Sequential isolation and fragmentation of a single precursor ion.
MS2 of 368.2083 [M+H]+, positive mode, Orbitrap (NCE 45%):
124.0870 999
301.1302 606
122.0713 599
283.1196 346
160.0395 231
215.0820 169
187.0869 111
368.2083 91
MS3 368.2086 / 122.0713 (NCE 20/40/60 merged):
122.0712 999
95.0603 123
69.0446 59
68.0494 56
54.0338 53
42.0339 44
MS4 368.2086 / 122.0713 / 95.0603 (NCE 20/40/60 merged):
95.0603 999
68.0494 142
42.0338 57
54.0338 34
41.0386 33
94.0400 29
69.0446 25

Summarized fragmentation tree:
C20H26N5O2+, minus C14H18N2O2 gives C6H8N3+, minus CHN gives C5H7N2+
Question: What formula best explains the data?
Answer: C20H25N5O2
Question: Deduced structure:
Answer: O=C(NCc1ccc(C(=O)N2CCCCC2)cc1)N1CCn2cncc2C1
